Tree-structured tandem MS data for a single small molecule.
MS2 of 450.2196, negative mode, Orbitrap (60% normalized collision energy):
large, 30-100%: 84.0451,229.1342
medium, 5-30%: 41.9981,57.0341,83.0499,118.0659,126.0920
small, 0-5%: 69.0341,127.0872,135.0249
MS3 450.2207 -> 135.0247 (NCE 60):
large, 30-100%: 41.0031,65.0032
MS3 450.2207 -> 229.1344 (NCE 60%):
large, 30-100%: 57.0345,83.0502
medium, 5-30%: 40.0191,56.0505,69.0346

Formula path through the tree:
C26H29FN3O3- -(C18H25N3O2)-> C8H4FO-
C26H29FN3O3- -(C12H12FNO2)-> C14H17N2O-
Selected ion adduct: [M-H]-. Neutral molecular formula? C26H30FN3O3. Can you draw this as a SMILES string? O=C(NC(CN1CCCC1=O)c1ccccc1)C1CCCN(C(=O)Cc2ccc(F)cc2)C1.
